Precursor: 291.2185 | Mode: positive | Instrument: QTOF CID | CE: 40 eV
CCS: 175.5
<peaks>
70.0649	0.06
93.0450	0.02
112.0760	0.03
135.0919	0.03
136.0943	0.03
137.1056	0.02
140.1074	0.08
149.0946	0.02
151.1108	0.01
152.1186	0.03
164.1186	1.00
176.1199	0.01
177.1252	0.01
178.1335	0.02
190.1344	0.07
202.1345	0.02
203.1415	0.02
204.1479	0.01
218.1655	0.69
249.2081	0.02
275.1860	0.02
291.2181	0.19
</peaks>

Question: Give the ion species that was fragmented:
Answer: [M+H]+
Question: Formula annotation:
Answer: C16H26N4O
Question: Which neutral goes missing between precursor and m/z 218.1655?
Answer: C3H7NO
Question: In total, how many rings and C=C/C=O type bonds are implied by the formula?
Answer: 6
Question: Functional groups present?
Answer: amide, piperidine, pyrimidine
Question: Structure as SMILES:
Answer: CC(=O)N(C)C1CCN(c2cc(C)nc(C(C)C)n2)CC1
